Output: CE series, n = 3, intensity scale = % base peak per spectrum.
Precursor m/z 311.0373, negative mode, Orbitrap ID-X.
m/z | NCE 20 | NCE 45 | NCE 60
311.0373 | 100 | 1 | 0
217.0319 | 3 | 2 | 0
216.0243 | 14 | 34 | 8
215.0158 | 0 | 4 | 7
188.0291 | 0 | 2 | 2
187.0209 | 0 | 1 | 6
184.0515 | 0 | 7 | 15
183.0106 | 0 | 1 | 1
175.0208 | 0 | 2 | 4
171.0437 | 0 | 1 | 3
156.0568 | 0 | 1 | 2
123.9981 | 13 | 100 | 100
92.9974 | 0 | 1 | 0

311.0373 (C17H11O4S-) dominates at low energy and 123.9981 (C6H4OS-) at high energy.
ADDUCT: [M-H]-
FRAGMENTS: 216.0243 C12H8O2S-; 123.9981 C6H4OS-
FORMULA: C17H12O4S
SMILES: O=C(Oc1ccc(Sc2ccc(O)cc2)cc1)c1ccco1
